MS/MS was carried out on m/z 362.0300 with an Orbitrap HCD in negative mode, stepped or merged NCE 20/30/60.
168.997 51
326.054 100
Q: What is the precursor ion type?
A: [M+Cl]-
Q: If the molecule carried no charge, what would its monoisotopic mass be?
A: 327.0608
Q: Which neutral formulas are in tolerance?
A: C14H9N5O5 (+0.7 ppm), C14H15ClFN3OS (-0.7 ppm), C9H10ClN9O3 (+3.3 ppm), C9H9F4N5O4 (+4.7 ppm); 43 CHNOPSFCl formulas within 5 ppm
Q: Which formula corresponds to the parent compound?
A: C14H15ClFN3OS
Q: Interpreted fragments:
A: 326.054 C14H14ClFN3OS-
Q: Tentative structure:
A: CC(C)(C)C(=O)c1sc(Nc2ccc(F)c(Cl)c2)nc1N
